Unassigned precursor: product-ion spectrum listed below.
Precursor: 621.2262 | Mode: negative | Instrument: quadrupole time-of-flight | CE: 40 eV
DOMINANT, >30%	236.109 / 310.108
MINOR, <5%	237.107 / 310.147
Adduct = [2M-H]-
Formula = C18H17NO4
Smiles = O=C(O)C1CCOC1c1cncc(-c2cccc3c2OCC3)c1
